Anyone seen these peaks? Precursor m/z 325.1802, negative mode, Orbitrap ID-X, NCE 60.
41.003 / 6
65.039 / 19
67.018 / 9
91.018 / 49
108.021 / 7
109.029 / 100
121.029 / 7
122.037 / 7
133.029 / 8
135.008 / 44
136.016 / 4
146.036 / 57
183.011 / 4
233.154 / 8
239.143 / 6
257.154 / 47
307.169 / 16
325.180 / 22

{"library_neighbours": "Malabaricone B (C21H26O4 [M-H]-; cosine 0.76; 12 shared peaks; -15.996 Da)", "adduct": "[M-H]-", "formula": "C21H26O3", "class": "Organooxygen compounds", "name": "Malabaricone a", "smiles": "O=C(CCCCCCCCc1ccccc1)c1c(O)cccc1O", "main_genus": "Myristica"}
